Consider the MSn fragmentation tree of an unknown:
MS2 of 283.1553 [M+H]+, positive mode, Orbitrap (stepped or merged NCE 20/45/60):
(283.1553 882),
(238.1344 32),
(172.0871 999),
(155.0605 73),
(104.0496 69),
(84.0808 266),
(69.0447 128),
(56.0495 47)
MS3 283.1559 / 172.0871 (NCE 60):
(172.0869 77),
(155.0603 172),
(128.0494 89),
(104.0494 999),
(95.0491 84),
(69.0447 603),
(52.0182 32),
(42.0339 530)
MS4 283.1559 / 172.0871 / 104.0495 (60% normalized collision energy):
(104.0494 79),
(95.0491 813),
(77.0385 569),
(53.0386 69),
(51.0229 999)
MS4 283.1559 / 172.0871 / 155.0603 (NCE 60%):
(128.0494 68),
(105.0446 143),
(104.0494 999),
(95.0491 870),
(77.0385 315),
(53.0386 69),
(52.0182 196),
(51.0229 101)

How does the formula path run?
C16H19N4O+, minus C6H9NO gives C10H10N3+, minus H3N gives C10H7N2+
{"formula": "C16H18N4O", "smiles": "O=C1NCCCCC1Nc1ccnc(-c2ccccc2)n1"}
